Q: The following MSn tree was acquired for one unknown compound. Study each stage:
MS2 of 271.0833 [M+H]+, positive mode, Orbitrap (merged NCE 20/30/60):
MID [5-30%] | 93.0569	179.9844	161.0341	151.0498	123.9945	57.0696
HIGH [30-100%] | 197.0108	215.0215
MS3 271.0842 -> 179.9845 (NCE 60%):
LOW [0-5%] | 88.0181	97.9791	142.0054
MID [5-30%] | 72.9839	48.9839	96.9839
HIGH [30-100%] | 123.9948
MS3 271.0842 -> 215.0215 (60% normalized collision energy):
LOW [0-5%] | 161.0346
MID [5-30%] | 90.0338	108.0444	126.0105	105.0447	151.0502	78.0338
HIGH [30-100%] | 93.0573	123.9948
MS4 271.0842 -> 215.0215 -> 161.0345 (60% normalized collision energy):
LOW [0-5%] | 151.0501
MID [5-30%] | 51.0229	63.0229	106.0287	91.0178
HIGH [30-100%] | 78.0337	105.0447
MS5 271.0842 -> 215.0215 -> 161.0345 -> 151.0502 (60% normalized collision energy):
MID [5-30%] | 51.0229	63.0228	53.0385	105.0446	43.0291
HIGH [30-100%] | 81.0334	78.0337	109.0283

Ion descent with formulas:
C12H16ClN2O3+ -(C4H13NO)-> C8H3ClNO2+
C12H16ClN2O3+ -(C4H8)-> C8H8ClN2O3+ -(ClH3O)-> C8H5N2O2+
{"formula": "C12H15ClN2O3", "smiles": "CC(C)(C)NC(=O)Nc1cc(C(=O)O)ccc1Cl"}
